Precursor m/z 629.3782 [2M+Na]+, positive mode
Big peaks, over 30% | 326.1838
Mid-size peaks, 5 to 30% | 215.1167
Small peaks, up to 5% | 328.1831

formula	C17H25N3O2
smiles	CCN(Cc1cccc(NC(=O)C2CCCCN2)c1)C(C)=O
instrument	Bruker timsTOF Pro 2
collision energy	40 eV
ccs	249.0
